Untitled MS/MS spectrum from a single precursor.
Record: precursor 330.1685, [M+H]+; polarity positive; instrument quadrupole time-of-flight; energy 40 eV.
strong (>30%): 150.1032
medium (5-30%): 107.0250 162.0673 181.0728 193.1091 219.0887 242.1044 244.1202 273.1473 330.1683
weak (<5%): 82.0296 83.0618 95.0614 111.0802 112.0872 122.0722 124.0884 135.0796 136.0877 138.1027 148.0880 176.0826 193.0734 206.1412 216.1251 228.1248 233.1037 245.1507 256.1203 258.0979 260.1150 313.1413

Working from [M+H]+: M = 330.1685 - 1.0073 = 329.1612 Da.
Only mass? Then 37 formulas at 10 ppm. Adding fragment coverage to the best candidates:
C12H20FN7O3 +0.2 ppm, 97%
C13H24N5O3P -1.4 ppm, 94%
C14H24ClN5O2 -1.9 ppm, 93%
C15H19N7O2 +3.6 ppm, 100%
C15H27N3OS2 +5.1 ppm, 95%
Note: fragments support C15H19N7O2 best. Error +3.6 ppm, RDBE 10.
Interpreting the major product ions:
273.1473 C13H17N6O+, loss of C2H3NO
219.0887 C10H11N4O2+, loss of C5H9N3
193.1091 C9H13N4O+, loss of C6H7N3O
193.0734 C8H9N4O2+, loss of C7H11N3
181.0728 C7H9N4O2+, loss of C8H11N3
162.0673 C8H8N3O+, loss of C7H12N4O
150.1032 C8H12N3+, loss of C7H8N4O2
148.0880 C8H10N3+, loss of C7H10N4O2
107.0250 C5H3N2O+, loss of C10H17N5O
Fragment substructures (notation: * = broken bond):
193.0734 *C(*)Nc1c(C#N)c(=O)n(C)c(=O)n1C
181.0728 *Nc1c(C#N)c(=O)n(C)c(=O)n1C
150.1032 *C1CCc2nc(CC)nn2C1
148.0880 *C1CCc2nc(CC)nn2C1
Our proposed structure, C(#N)c1c(NC2CCc3nc(CC)nn3C2)n(C)c(=O)n(C)c1=O, matches the formula C15H19N7O2.
